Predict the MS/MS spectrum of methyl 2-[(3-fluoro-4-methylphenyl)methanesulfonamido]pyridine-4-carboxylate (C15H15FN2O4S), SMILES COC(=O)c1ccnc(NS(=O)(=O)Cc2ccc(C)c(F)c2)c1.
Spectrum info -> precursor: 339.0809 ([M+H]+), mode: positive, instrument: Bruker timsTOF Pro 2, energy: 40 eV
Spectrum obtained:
123.061 100 C8H8F+
103.055 7 C8H7+
153.067 6
77.039 3 C6H5+
CCS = 169.1
